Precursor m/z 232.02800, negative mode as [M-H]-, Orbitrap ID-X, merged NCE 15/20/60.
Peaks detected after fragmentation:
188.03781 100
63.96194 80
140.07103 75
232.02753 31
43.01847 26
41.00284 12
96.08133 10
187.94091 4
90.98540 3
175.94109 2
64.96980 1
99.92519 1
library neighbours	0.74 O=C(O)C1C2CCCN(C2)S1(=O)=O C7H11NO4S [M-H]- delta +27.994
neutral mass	233.0358
candidate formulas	C10H8N3O2P (-0.6 ppm), C9H4FN5O2 (+1.6 ppm), C8H11NO5S (-2.2 ppm), C5H9F2NO7 (+2.4 ppm), C9H12FNOS2 (+3.6 ppm); 8 CHNOPSFCl formulas within 5 ppm
formula	C8H11NO5S
class	Amino acids, peptides, and analogues
smiles	CC1(C)C(C(=O)O)N2C(=O)CC2S1(=O)=O
name	Sulbactam
